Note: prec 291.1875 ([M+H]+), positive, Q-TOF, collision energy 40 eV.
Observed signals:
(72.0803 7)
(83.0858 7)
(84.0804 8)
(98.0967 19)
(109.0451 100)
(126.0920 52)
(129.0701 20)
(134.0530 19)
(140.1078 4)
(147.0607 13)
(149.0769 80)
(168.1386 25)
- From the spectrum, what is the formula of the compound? C17H23FN2O
- Identified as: 5-{[3-(3-fluorophenyl)cyclobutyl]amino}-6,6-dimethylpiperidin-2-one
- What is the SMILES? CC1(C)NC(=O)CCC1NC1CC(c2cccc(F)c2)C1
